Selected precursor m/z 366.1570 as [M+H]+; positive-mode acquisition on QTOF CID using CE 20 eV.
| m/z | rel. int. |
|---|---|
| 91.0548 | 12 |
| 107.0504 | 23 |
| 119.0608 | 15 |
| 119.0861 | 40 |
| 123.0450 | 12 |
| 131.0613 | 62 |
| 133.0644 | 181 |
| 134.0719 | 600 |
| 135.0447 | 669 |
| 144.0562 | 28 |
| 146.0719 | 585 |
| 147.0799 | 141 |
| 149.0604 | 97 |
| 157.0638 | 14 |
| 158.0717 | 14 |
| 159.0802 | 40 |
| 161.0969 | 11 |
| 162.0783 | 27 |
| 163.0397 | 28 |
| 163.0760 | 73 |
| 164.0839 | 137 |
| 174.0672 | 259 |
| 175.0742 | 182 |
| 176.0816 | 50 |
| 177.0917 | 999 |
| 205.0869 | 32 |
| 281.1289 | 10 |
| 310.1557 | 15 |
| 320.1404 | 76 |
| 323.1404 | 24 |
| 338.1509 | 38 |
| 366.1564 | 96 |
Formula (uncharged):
C19H19N5O3
What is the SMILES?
CC1(C)Cc2cccc(OCC(=O)Nc3cccc(-n4cnnn4)c3)c2O1
